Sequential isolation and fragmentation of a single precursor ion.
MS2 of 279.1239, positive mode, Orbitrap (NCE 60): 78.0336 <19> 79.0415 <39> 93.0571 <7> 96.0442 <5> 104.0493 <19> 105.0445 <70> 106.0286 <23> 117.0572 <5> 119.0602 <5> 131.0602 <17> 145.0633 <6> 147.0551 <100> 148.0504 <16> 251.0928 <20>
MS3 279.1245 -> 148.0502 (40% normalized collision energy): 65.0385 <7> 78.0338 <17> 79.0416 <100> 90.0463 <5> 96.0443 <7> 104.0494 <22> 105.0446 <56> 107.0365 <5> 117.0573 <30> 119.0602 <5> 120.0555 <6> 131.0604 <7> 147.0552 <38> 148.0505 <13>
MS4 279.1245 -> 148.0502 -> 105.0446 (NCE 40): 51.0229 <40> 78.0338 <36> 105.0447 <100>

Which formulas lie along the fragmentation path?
C16H15N4O+ -(C9H9N)-> C7H6N3O+ -(CHNO)-> C6H5N2+
Q: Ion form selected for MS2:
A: [M+H]+
Q: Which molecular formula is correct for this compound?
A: C16H14N4O
Q: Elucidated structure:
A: c1cc(-c2nc(C3(c4ccncc4)CCC3)no2)ccn1
